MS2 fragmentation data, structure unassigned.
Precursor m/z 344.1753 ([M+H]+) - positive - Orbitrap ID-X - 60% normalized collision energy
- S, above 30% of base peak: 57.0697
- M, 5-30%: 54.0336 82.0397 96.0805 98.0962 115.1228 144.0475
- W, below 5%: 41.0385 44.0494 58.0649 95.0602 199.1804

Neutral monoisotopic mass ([M+H]+): 344.1753 - 1.0073 = 343.1680 Da
22 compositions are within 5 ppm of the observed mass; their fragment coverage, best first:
C14H25N5O3S +0.6 ppm, 100%
C14H22F5N3O -0.8 ppm, 97%
C19H22FN3O2 -4.6 ppm, 97%
C22H21N3O -1.3 ppm, 95%
C17H21F4N3 +2.5 ppm, 95%
m/z 144.0475 unexplained by C14H22F5N3O; explained by C14H25N5O3S as C6H10NOS+.
Preferred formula C14H25N5O3S -- +0.6 ppm, RDBE 5, strongest fragment support.
What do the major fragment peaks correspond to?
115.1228 C6H15N2+, loss of C8H11N3O3S
98.0962 C6H12N+, loss of C8H14N4O3S
82.0397 C3H4N3+, loss of C11H22N2O3S
57.0697 C4H9+, loss of C10H17N5O3S; butyl cation
54.0336 C3H4N+, loss of C11H22N4O3S
Candidate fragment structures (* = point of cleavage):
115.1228 *NCC1CCCN(*)C1
98.0962 *CC1CCCN(*)C1
82.0397 *c1cnnn1C
57.0697 *C(C)(C)C
Best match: Cn1nncc1S(=O)(=O)N1CCCC(CNC(=O)C(C)(C)C)C1 [C14H25N5O3S]
Chiral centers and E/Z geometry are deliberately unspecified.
